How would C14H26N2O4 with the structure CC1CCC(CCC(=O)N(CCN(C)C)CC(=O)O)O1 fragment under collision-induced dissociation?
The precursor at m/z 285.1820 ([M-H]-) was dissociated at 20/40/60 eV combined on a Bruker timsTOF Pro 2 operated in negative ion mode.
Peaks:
low abundance [up to 5%]: 170.1185 [C9H16NO2-]
less abundant [5 to 30%]: 139.0759 [C8H11O2-] 143.1190 [C7H15N2O-] 241.1922 [C13H25N2O2-]
abundant [over 30%]: 145.0980 [C6H13N2O2-] 285.1820 [C14H25N2O4-]
Collision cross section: 197.1
